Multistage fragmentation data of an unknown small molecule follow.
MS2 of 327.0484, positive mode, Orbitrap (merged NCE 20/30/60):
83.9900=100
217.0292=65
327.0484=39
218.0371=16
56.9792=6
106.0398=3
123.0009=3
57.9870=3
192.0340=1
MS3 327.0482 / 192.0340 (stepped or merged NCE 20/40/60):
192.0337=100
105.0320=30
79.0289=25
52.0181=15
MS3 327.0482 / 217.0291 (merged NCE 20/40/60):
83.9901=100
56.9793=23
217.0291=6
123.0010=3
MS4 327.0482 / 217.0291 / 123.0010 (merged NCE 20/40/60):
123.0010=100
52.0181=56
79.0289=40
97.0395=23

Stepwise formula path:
C14H11N6S2+, minus C6H6S gives C8H5N6S+
{"adduct": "[M+H]+", "formula": "C14H10N6S2", "smiles": "c1ccc(SCc2nnc3sc(-c4cnccn4)nn23)cc1", "name": "3-(phenylsulfanylmethyl)-6-pyrazin-2-yl-[1,2,4]triazolo[3,4-b][1,3,4]thiadiazole"}
